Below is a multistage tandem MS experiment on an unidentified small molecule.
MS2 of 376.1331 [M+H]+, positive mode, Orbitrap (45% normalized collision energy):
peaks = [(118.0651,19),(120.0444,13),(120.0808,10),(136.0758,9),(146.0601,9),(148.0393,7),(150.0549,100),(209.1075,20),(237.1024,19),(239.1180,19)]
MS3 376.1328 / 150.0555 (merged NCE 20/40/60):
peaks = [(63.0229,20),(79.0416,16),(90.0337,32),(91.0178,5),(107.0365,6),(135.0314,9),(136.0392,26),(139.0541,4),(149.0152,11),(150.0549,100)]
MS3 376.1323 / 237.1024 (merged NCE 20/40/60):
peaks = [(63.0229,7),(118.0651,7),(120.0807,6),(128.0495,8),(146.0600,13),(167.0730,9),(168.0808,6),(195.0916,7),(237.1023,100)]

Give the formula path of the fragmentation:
C18H22N3O4S+, minus C10H14N2O2S gives C8H8NO2+
C18H22N3O4S+, minus C3H9NO3S gives C15H13N2O+
Formula: C18H21N3O4S
Smiles: CCNS(=O)(=O)c1ccc2c(c1)N(C(=O)Cc1ccc(OC)cn1)CC2
